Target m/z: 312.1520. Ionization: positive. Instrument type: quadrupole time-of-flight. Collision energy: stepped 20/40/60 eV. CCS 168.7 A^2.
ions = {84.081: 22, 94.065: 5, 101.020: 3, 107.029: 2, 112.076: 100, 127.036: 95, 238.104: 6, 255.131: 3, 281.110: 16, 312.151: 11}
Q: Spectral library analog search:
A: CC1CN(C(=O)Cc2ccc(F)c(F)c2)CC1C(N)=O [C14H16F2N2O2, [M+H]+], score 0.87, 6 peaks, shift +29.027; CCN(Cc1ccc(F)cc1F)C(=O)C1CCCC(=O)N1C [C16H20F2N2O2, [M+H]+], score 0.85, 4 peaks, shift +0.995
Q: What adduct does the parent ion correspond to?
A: [M+H]+
Q: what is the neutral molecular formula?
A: C15H19F2N3O2
Q: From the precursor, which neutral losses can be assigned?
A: CH5N (methylamine) to 281.110
Q: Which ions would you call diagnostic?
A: 84.081 = tetrahydropyridinium (piperidine type)
Q: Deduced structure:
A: Fc1cc(F)ccc1CNC(=O)C1CCN(C(=O)NC)CC1
